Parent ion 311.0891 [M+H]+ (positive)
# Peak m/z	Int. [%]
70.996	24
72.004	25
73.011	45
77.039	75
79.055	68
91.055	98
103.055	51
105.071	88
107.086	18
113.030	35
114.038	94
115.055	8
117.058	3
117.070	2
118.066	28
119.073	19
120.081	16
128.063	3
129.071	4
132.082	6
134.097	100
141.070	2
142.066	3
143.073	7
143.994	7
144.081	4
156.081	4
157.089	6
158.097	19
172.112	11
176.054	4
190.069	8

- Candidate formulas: C14H18N2O2S2 (+2.8 ppm), C13H14F4O4 (-3.2 ppm), C11H17ClF2N4S (-4.0 ppm), C12H7FN10 (-6.8 ppm), C10H18ClF3O5 (+7.5 ppm); 66 CHNOPSFCl formulas within 10 ppm
- What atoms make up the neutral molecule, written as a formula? C14H18N2O2S2
- What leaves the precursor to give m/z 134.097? C5H7NO2S2
- Key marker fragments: 77.039 = phenyl
- Putative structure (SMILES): Cc1cc(C)cc(N(C)S(=O)(=O)c2sc(C)nc2C)c1
- Instrument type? Bruker timsTOF Pro 2
- CE: 60 eV
- Collision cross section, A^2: 170.6
